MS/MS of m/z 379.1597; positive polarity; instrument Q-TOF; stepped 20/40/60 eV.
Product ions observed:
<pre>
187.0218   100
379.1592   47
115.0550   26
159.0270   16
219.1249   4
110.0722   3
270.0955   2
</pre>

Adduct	[M+H]+
Formula	C21H22N4OS
Smiles	CN(c1cccnn1)C1CCN(C(=O)c2sccc2-c2ccccc2)CC1
